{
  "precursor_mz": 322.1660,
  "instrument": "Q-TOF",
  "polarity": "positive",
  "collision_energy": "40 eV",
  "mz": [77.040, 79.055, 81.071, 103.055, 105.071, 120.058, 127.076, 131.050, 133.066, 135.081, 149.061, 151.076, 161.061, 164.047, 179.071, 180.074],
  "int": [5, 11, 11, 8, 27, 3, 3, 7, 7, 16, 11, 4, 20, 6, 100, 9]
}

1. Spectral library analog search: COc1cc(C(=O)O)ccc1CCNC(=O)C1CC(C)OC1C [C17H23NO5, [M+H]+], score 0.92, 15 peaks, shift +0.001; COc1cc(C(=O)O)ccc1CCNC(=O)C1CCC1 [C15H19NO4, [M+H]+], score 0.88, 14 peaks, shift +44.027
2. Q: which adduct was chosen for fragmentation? [M+H]+
3. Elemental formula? C17H23NO5
4. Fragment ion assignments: 179.071 C10H11O3+, 161.061 C10H9O2+, 105.071 C8H9+
5. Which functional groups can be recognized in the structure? carboxylic acid; amide; methoxy; benzene ring
6. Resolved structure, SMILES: COc1cc(C(=O)O)ccc1CCNC(=O)C1CCOC(C)C1
